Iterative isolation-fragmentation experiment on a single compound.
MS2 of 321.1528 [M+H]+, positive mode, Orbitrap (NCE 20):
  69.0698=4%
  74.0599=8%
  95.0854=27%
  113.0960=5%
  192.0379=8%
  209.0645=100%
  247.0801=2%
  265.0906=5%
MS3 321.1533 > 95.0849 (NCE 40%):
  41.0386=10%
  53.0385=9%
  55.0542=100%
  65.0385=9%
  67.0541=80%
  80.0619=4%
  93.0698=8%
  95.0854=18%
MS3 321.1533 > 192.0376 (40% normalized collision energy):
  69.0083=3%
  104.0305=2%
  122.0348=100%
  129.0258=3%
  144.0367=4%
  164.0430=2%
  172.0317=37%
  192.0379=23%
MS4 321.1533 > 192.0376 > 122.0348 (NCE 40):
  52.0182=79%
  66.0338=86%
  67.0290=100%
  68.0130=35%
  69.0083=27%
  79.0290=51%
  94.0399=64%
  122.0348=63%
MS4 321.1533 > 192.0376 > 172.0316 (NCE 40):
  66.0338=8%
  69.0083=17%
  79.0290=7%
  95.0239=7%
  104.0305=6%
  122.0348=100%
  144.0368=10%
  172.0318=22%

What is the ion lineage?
C13H20F3N4O2+ -(C6H9F3N4O2)-> C7H11+
C13H20F3N4O2+ -(C7H15NO)-> C6H5F3N3O+ -(CHF3)-> C5H4N3O+
C13H20F3N4O2+ -(C7H15NO)-> C6H5F3N3O+ -(FH)-> C6H4F2N3O+
Top-ranked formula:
C13H19F3N4O2
Molecular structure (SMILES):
CC1(C)CC(NC(=O)Nc2ccn(CC(F)(F)F)n2)CCO1
Name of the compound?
1-(2,2-dimethyloxan-4-yl)-3-[1-(2,2,2-trifluoroethyl)-1H-pyrazol-3-yl]urea
